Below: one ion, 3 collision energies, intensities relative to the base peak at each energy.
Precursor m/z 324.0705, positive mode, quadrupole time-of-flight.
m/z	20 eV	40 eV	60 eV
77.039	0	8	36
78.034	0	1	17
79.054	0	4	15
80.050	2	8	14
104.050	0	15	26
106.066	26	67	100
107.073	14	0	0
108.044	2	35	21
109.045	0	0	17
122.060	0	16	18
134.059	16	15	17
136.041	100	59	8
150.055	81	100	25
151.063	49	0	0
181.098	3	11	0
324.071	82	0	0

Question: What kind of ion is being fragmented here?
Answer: [M+H]+
Question: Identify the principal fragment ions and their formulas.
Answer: 151.063 C8H9NO2+, 150.055 C8H8NO2+, 134.059 C8H8NO+, 122.060 C7H8NO+, 109.045 C7H6F+, 108.044 C6H6NO+, 107.073 C7H9N+, 106.066 C7H8N+
Question: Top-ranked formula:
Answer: C15H14FNO4S
Question: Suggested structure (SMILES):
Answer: Cc1cc(C(=O)O)ccc1NS(=O)(=O)c1cc(F)ccc1C
